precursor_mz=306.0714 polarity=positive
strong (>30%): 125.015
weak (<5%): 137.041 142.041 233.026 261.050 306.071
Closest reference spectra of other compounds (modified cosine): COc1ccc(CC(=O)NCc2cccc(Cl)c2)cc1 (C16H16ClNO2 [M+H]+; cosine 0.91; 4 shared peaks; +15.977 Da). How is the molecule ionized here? [M+H]+. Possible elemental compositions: C16H16ClNOS (0.0 ppm), C9H15F3NO5P (+0.4 ppm), C15H16NO2PS (+0.6 ppm), C14H9F6N (+0.7 ppm), C13H11N3O6 (-2.2 ppm); 25 CHNOPSFCl formulas within 5 ppm. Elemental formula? C16H16ClNOS. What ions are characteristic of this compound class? 125.015 = chlorobenzyl. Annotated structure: Cc1ccc(SCC(=O)NCc2ccc(Cl)cc2)cc1. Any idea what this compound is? N-(4-chlorobenzyl)-2-[(4-methylphenyl)sulfanyl]acetamide. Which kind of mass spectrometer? Orbitrap ID-X. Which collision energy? NCE 20.
